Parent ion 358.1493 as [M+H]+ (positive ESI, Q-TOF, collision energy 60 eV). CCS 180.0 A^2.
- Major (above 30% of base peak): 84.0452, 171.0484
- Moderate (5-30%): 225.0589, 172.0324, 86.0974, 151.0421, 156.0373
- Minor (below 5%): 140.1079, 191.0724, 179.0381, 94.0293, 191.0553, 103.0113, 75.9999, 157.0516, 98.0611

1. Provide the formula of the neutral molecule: C15H18F3N5O2
2. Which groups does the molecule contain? lactam; pyrazole; trifluoromethyl
3. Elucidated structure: CC(C)CN1CC(c2nc(-c3cn(C)nc3C(F)(F)F)no2)CC1=O
